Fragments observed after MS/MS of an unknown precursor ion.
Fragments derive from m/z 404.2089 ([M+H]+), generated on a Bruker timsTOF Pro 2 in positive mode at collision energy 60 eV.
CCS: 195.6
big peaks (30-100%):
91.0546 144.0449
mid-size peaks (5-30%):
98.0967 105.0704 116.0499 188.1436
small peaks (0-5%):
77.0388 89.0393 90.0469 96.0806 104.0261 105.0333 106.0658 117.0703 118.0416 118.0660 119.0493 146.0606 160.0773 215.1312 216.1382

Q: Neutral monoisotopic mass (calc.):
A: 403.2008
Q: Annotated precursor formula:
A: C23H26N5O2+
Q: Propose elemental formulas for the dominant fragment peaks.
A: 144.0449 C9H6NO+; 98.0967 C6H12N+; 91.0546 C7H7+
Q: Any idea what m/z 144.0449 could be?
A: C9H6NO+
Q: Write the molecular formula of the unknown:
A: C23H25N5O2
Q: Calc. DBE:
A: 14
Q: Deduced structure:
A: C1CCCN(C(=O)c2ccc(CNC(=O)c3ccc(-n4ccnn4)cc3)cc2)CC1
